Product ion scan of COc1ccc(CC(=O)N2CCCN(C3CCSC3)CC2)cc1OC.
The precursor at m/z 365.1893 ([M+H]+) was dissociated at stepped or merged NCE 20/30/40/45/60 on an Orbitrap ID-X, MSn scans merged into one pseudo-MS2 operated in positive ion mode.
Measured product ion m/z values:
{"peaks": [[44.0495, 13, "C2H6N+"], [44.9793, 19, "CHS+"], [51.0229, 22, "C4H3+"], [77.0385, 22, "C6H5+"], [78.0463, 10, "C6H6+"], [79.0541, 13, "C6H7+"], [87.0262, 72, "C4H7S+"], [90.0463, 8, "C7H6+"], [91.0542, 8, "C7H7+"], [95.0491, 17, "C6H7O+"], [101.1072, 18, "C5H13N2+"], [105.0334, 17, "C7H5O+"], [107.0491, 68, "C7H7O+"], [108.0569, 9, "C7H8O+"], [130.0684, 8, "C6H12NS+"], [135.0440, 9, "C8H7O2+"], [151.0753, 100, "C9H11O2+"], [187.1264, 64, "C9H19N2S+"], [236.1282, 74, "C13H18NO3+"], [365.1888, 26, "C19H29N2O3S+"]]}
